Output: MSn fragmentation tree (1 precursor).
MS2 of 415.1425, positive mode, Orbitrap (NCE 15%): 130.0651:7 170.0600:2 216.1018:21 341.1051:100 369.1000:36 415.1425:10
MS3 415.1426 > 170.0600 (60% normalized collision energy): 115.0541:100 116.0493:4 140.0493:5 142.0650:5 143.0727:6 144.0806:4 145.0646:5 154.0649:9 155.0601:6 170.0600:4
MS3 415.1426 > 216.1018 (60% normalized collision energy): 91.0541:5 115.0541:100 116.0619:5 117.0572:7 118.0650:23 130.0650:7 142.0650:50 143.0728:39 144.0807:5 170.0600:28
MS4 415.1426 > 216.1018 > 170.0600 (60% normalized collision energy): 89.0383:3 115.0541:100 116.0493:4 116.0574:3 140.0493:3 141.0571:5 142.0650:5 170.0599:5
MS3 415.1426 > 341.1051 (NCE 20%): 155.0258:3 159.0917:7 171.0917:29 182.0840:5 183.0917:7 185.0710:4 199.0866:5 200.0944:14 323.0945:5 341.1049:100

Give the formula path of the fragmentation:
C22H24ClN2O4+ -(C11H16ClNO3)-> C11H8NO+
C22H24ClN2O4+ -(C9H10ClNO2)-> C13H14NO2+ -(C2H6O)-> C11H8NO+
C22H24ClN2O4+ -(C3H6O2)-> C19H18ClN2O2+
1. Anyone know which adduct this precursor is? [M+H]+
2. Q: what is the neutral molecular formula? C22H23ClN2O4
3. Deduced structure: CCOC(=O)C(Cc1c[nH]c2ccccc12)NC(=O)COc1ccc(Cl)c(C)c1
